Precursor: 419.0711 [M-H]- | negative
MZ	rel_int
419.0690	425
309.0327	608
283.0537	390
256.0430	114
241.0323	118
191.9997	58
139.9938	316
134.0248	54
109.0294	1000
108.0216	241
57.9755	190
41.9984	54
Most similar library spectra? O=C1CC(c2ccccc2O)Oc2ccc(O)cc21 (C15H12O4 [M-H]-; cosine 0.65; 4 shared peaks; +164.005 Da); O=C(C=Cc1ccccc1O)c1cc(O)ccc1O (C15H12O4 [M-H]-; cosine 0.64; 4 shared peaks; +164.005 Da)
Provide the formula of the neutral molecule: C22H16N2O5S
Do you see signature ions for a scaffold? 41.9984 = cyanate
Functional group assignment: amide, phenol, benzene ring, thiazole
Name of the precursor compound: COH29
Canonical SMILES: O=C(Nc1nc(-c2ccc(O)c(O)c2)c(-c2ccccc2)s1)c1ccc(O)c(O)c1
Instrument: Orbitrap ID-X, MSn scans merged into one pseudo-MS2
Collision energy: NCE 20/30/40/60 merged
